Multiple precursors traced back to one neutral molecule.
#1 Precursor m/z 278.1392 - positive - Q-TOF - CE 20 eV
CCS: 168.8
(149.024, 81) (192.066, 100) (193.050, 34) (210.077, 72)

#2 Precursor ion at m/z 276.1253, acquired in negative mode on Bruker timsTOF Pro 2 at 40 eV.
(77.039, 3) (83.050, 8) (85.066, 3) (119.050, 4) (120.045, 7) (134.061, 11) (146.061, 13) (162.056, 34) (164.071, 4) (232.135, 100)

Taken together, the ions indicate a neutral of 277.1319 from 278.1392 as [M+H]+; 277.1326 from 276.1253 as [M-H]-.
{"formula": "C15H19NO4", "fragments": "from the [M+H]+ precursor, 210.077 C10H12NO4+, 193.050 C10H9O4+, 192.066 C10H10NO3+, 149.024 C8H5O3+", "smiles": "O=C(O)c1ccc(C(=O)NCCOC2CCCC2)cc1"}
